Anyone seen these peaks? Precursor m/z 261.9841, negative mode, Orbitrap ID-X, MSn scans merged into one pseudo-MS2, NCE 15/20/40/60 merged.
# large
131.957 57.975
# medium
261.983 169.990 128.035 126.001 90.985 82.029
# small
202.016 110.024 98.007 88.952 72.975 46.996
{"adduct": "[M-H]-", "candidate_formulas": "C9H2FN5O2S (+0.2 ppm), C9H8ClFNO3P (-0.2 ppm), C10H8Cl2FNO2 (-0.9 ppm), C7H4F2N3O4P (+2.4 ppm), C8H9NO5S2 (-3.2 ppm); 14 CHNOPSFCl formulas within 5 ppm", "formula": "C8H9NO5S2", "fragments": "169.990 C6H4NO3S-; 131.957 C3H2NOS2-; 128.035 C5H6NO3-; 126.001 C5H4NOS-; 82.029 C4H4NO-; 57.975 CNS-; 46.996 CH3S-", "groups": "carboxylic acid; lactam; thioether", "smiles": "S1CC(=O)N(C(CCC(=O)O)C(=O)O)C1=S"}
